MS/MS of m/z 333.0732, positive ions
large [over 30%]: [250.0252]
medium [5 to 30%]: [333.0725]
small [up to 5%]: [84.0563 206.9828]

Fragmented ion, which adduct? [M+H]+. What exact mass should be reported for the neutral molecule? 332.0652. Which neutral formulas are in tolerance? C8H9F5N6O3 (+0.9 ppm), C14H10F2N6S (+1.1 ppm), C13H12ClF3N4O (+2.3 ppm); 95 CHNOPSFCl formulas within 10 ppm. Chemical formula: C13H12ClF3N4O. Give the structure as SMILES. Cc1nncn1CCNC(=O)c1cc(Cl)cc(C(F)(F)F)c1. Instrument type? Bruker timsTOF Pro 2. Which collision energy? 20 eV. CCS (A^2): 175.9.
